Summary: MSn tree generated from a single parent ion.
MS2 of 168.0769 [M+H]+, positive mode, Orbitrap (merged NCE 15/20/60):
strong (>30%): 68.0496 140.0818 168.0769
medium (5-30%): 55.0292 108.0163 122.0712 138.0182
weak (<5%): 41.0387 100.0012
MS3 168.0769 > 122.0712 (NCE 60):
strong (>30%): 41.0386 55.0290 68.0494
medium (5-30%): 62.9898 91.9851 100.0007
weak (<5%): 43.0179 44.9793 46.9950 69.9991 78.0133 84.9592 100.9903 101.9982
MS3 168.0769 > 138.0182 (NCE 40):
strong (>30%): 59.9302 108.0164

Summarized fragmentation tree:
C7H10N3O2+ -(CH2O2)-> C6H8N3+
{"formula": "C7H9N3O2", "smiles": "O=C(O)Cc1nc(C2CC2)n[nH]1"}
